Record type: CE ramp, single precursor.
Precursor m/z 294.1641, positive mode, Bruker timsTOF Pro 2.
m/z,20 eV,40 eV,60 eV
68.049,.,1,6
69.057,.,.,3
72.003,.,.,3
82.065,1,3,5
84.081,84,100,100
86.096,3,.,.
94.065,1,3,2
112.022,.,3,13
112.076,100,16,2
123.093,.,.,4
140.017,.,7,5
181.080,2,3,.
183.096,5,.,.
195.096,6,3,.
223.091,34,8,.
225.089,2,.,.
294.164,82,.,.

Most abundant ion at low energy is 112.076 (C6H10NO+); at high energy it is 84.081 (C5H10N+).
Precursor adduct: [M+H]+
Product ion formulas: 223.091 C11H15N2OS+, 112.076 C6H10NO+, 112.022 C5H6NS+, 84.081 C5H10N+
From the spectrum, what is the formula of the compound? C15H23N3OS
Write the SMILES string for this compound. Cc1csc(C2CCCCN2C(=O)CN(C)C2CC2)n1
